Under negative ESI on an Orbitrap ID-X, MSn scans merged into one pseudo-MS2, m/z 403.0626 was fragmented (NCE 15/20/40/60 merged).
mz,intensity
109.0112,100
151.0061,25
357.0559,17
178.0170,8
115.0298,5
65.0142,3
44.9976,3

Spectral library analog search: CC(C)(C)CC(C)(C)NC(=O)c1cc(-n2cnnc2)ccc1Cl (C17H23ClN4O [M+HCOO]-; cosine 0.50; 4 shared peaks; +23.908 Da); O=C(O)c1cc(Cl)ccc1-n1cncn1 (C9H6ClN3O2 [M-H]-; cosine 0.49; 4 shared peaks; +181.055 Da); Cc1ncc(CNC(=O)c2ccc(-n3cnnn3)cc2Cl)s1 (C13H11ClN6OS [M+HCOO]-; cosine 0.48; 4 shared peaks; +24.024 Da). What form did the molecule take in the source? [M+HCOO]-. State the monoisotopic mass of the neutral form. 358.0655. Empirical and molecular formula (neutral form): C17H15ClN4OS. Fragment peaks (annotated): 357.0559 C17H14ClN4OS-, 178.0170 C8H5ClN3-, 109.0112 C6H5S-. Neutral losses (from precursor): CH2O2 (formic acid from the adduct) to 357.0559. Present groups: amide; thioether; benzene ring; aryl chloride. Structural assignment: O=C(NCCSc1ccccc1)c1cc(-n2cnnc2)ccc1Cl.
